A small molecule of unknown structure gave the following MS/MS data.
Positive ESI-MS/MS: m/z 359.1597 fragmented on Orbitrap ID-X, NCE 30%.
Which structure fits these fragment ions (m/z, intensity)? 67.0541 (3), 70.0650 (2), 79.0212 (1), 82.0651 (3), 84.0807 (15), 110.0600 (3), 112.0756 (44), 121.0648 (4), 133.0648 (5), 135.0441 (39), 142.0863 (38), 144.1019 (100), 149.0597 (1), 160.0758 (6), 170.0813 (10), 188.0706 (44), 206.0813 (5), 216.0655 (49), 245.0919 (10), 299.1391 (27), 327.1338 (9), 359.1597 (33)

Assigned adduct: [M+H]+. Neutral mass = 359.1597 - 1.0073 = 358.1524 Da.
Got 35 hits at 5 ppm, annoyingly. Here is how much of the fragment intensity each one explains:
C17H24F2N2O2S -0.6 ppm, 100%
C19H22N2O5 -1.3 ppm, 100%
C10H24FN6O5P -1.6 ppm, 88%
C12H19FN8O4 +3.1 ppm, 86%
C12H22N8O3S -3.2 ppm, 84%
Candidate C19H22N2O5 preferred (-1.3 ppm, RDBE 10); candidates such as C17H24F2N2O2S achieve the same coverage only with more heteroatom kinds.
The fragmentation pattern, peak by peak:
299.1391 C17H19N2O3+, loss of C2H4O2
245.0919 C13H13N2O3+, loss of C6H10O2
216.0655 C12H10NO3+, loss of C7H13NO2
188.0706 C11H10NO2+, loss of C8H13NO3
144.1019 C7H14NO2+, loss of C12H9NO3
142.0863 C7H12NO2+, loss of C12H11NO3
135.0441 C8H7O2+, loss of C11H16N2O3
112.0756 C6H10NO+, loss of C13H13NO4
84.0807 C5H10N+, loss of C14H13NO5; tetrahydropyridinium (piperidine type)
Give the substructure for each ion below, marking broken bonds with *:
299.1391 *C1CCN(C(=O)Cc2cc(-c3ccc(OC)cc3)on2)CC1
216.0655 *C(=O)Cc1cc(-c2ccc(OC)cc2)on1
188.0706 *Cc1cc(-c2ccc(OC)cc2)on1
144.1019 *N1CCC(C(=O)OC)CC1
Structure: COC(=O)C1CCN(C(=O)Cc2cc(-c3ccc(OC)cc3)on2)CC1 (C19H22N2O5).
